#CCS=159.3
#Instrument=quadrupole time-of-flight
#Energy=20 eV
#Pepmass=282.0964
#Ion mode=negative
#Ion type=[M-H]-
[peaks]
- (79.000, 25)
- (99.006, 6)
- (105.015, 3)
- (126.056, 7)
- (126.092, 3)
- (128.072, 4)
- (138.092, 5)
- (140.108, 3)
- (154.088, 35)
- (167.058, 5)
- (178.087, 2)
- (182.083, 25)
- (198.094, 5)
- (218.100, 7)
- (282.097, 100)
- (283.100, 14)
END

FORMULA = C11H16F3NO4
PRECURSOR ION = C11H15F3NO4-
RDBE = 3
NAME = 1-[2-(2,2,2-trifluoroethoxy)propanoyl]piperidine-2-carboxylic acid
SMILES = FC(F)(F)COC(C)C(=O)N1CCCCC1C(=O)O
